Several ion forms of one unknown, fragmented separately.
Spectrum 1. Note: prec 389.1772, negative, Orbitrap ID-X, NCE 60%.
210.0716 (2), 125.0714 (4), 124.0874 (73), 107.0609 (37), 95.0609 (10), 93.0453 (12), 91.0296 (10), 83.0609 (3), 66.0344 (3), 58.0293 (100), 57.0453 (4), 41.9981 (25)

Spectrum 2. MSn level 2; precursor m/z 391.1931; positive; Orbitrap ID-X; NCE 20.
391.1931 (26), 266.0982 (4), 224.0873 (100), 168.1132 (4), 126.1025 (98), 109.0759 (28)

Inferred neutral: 390.1845 from 389.1772 as [M-H]-; 390.1858 from 391.1931 as [M+H]+
1. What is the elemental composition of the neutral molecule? C23H23FN4O
2. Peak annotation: from the [M-H]- precursor, 124.0874 C6H10N3-; 107.0609 C6H7N2-; 93.0453 C5H5N2-; 58.0293 C2H4NO-; 41.9981 CNO-
3. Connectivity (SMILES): Cn1cc(CCNC(=O)CCc2c(-c3ccccc3)[nH]c3ccc(F)cc23)cn1
